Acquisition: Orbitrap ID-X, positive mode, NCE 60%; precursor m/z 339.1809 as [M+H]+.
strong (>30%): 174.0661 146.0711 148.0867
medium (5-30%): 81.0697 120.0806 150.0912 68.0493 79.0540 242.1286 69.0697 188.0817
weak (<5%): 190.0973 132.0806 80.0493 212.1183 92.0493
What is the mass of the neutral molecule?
338.1743
Assign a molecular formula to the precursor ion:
C19H23N4O2+
Exercise: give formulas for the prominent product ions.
174.0661 C9H8N3O+; 150.0912 C9H12NO+; 148.0867 C8H10N3+; 146.0711 C8H8N3+; 120.0806 C8H10N+; 81.0697 C6H9+; 79.0540 C6H7+; 68.0493 C4H6N+
What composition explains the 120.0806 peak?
C8H10N+
Identify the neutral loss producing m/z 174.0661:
C10H15NO
Proposed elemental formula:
C19H22N4O2
Unsaturation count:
11
Substructures:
amide; benzene ring; imidazole
Identify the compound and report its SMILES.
Cc1nc2ccc(NC(=O)CC3(n4cccc4)CCOCC3)cc2[nH]1
